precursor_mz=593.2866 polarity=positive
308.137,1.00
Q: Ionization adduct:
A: [2M+Na]+
Q: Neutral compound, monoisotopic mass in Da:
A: 285.1477
Q: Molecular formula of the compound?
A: C16H19N3O2
Q: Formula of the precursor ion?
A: C32H38N6NaO4+
Q: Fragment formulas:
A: 308.137 C16H19N3NaO2+
Q: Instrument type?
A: Bruker timsTOF Pro 2
Q: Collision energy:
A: 20 eV
Q: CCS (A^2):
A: 267.4
